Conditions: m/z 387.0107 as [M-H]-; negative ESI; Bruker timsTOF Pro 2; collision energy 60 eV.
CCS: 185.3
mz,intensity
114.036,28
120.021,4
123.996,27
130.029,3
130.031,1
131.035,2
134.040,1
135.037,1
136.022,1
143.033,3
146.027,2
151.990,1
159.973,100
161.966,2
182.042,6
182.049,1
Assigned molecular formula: C16H12Cl2F2N2O3. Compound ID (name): N-(2,5-dichlorophenyl)-2-{[4-(difluoromethoxy)phenyl]formamido}acetamide. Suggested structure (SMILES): O=C(CNC(=O)c1ccc(OC(F)F)cc1)Nc1cc(Cl)ccc1Cl.
